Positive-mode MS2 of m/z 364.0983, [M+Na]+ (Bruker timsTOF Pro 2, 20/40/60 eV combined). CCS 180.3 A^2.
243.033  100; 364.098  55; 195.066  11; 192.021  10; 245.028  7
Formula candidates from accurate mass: C19H19NO3S (+1.5 ppm), C10H20ClN5O6 (-3.3 ppm), C14H26Cl2NO2P (+3.7 ppm), C20H12FN5 (+4.1 ppm), C19H16FNO4 (+8.0 ppm); 71 CHNOPSFCl formulas within 10 ppm
Elemental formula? C19H19NO3S
Proposed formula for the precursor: C19H19NNaO3S+
Putative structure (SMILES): COc1cccc(CS(=O)Cc2nc(-c3ccccc3)oc2C)c1
